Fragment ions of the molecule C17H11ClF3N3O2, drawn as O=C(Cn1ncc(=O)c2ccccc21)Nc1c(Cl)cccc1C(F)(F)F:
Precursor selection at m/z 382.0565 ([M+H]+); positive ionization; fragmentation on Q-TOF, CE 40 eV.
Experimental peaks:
strong (>30%): 147.0559 188.0080
medium (5-30%): 132.0450 159.0562 187.0509 197.0044 208.0145 239.0374 267.0324 294.0382 322.0385 382.0571
